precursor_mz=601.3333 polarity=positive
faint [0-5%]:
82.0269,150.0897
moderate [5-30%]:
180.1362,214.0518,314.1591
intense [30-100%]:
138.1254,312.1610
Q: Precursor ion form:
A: [2M+Na]+
Q: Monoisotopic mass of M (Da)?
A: 289.1712
Q: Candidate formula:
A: C14H27NO3S
Q: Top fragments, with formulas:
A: 312.1610 C14H27NNaO3S+, 214.0518 C7H13NNaO3S+, 180.1362 C9H19NNaO+, 138.1254 C7H17NNa+, 82.0269 C2H5NNaO+
Q: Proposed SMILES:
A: CCC(CC)(CC)NC(=O)CS(=O)(=O)C1CCCC1
Q: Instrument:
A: Bruker timsTOF Pro 2
Q: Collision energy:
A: 60 eV
Q: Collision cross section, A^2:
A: 250.4
